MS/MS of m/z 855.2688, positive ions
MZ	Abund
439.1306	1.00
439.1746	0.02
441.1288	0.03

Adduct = [2M+Na]+
Formula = C21H24N2O5S
Instrument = Bruker timsTOF Pro 2
Collision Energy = 40 eV
Ccs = 275.6
